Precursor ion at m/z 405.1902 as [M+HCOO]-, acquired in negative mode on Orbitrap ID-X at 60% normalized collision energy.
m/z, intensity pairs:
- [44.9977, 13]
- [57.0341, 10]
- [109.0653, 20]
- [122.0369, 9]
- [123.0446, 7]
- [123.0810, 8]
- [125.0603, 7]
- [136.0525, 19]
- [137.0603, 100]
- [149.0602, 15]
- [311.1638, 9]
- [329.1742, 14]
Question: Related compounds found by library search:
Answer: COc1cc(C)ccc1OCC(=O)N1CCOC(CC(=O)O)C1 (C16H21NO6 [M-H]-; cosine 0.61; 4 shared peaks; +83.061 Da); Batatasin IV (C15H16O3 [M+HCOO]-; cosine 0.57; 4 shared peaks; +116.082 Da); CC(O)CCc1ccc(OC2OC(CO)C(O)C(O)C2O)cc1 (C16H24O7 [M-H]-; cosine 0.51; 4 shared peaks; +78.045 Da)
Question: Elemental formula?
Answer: C21H28O5
Question: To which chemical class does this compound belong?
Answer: Hydroxysteroids
Question: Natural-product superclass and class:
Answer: Terpenoids > Steroids > Pregnane steroids
Question: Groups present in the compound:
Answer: ketone; alcohol; steroid-type tetracycle
Question: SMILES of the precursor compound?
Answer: CC12CCC(=O)C=C1CCC1C2C(=O)CC2(C)C1CCC2(O)C(=O)CO
Question: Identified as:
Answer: cortisone
Question: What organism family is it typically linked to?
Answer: Hominidae
